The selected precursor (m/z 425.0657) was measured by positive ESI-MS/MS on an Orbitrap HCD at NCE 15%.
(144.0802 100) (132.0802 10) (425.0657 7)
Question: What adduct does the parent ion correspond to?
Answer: [M+H]+
Question: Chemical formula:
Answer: C18H20N2O4S3
Question: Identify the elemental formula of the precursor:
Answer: C18H21N2O4S3+
Question: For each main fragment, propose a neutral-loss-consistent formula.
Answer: 144.0802 C10H10N+; 132.0802 C9H10N+
Question: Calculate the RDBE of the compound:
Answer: 10
Question: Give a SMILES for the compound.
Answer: O=S1(=O)CC(NCCc2c[nH]c3ccccc23)C(S(=O)(=O)c2cccs2)C1
